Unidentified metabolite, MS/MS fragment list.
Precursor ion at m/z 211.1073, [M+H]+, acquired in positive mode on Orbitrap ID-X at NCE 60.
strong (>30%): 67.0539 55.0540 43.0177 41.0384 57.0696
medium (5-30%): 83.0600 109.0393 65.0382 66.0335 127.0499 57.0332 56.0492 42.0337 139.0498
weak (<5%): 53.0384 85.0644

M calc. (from [M+H]+): 211.1073 - 1.0073 = 210.1000 Da
3 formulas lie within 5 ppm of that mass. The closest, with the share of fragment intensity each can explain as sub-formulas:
C8H16F2N2S -1.0 ppm, 66%
C10H14N2O3 -2.0 ppm, 100%
C5H15ClN6O +2.1 ppm, 57%
m/z 43.0177 cannot arise from C8H16F2N2S, but from C10H14N2O3 it is readily C2H3O+.
C10H14N2O3 accounts for the largest share of fragment intensity and is selected (-2.0 ppm, RDBE 5).
Sub-formulas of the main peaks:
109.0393 C5H5N2O+, loss of C5H10O2
83.0600 C4H7N2+, loss of C6H8O3
67.0539 C5H7+, loss of C5H8N2O3
57.0696 C4H9+, loss of C6H6N2O3; butyl cation
55.0540 C4H7+, loss of C6H8N2O3
43.0177 C2H3O+, loss of C8H12N2O2
41.0384 C3H5+, loss of C7H10N2O3
Fragment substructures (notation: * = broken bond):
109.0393 *C(=O)c1cnn(*)c1C
83.0600 *c1cnn(*)c1C
The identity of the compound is Cc1c(C(=O)O)cnn1C1CCOCC1, formula C10H14N2O3.
